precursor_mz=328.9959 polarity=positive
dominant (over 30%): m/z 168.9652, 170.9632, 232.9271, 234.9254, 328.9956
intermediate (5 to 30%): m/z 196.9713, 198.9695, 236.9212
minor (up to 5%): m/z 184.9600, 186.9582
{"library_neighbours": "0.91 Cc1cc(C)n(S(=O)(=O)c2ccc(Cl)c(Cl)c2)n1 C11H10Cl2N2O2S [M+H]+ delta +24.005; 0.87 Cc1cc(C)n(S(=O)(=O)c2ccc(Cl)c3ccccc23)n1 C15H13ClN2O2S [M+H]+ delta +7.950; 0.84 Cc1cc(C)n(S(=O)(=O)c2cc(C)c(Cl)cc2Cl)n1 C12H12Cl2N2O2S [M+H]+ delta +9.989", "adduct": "[M+H]+", "formula": "C12H13BrN2O2S", "fragments": "232.9271 C7H6BrO2S+; 168.9652 C7H6Br+", "smiles": "Cc1cc(C)n(S(=O)(=O)c2ccc(Br)cc2C)n1", "instrument": "Bruker timsTOF Pro 2", "collision_energy": "20 eV", "ccs": "159.6"}
